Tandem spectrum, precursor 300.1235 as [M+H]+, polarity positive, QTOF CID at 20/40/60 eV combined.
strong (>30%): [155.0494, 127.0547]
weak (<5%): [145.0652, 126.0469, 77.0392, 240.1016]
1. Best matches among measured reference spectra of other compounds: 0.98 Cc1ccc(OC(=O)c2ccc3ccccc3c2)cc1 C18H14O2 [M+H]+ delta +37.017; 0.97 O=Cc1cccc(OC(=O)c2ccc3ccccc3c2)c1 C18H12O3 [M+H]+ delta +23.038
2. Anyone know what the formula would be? C17H17NO4
3. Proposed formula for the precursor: C17H18NO4+
4. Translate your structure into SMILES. O=C(O)CC1COCCN1C(=O)c1cccc2ccccc12
